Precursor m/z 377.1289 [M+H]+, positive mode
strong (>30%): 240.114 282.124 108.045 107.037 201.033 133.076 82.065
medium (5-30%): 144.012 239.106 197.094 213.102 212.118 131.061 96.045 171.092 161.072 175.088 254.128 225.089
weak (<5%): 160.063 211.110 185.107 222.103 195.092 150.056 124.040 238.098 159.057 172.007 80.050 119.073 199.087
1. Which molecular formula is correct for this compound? C17H20N4O4S
2. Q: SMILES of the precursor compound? CNS(=O)(=O)c1cc(C(=O)Nc2ccc3c(c2)CCN3C(C)=O)n(C)c1
3. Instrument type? Bruker timsTOF Pro 2
4. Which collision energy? 40 eV
5. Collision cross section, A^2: 181.5
